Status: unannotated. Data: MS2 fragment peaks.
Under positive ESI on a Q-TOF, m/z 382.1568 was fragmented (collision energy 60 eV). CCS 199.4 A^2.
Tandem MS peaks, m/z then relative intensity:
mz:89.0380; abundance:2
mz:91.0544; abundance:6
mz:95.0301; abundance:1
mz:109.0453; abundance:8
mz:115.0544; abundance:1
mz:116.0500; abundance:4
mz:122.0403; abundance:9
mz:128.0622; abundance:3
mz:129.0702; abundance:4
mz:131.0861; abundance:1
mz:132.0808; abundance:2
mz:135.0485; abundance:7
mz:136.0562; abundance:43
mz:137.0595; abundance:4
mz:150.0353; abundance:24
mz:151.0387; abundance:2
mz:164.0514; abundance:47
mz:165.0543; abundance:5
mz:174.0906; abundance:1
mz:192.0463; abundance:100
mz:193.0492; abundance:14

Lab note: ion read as [M+H]+, so M = 382.1568 - 1.0073 = 381.1495 Da.
Elemental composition C21H20FN3O3 (+1.7 ppm, RDBE 13), picked from 99 formulas within 10 ppm.
Explaining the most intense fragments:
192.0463 C10H7FNO2+, loss of C11H14N2O
164.0514 C9H7FNO+, loss of C12H14N2O2
150.0353 C8H5FNO+, loss of C13H16N2O2
136.0562 C8H7FN+, loss of C13H14N2O3
122.0403 C7H5FN+, loss of C14H16N2O3
Here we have rac-7-fluoro-2-oxo-N-[(2R,3S)-6-oxo-2-phenylpiperidin-3-yl]-1,2,3,4-tetrahydroquinoline-6-carboxamide, C21H20FN3O3, whose SMILES is C(=O)(NC1CCC(=O)NC1c1ccccc1)c1cc2c(cc1F)NC(=O)CC2.
Note: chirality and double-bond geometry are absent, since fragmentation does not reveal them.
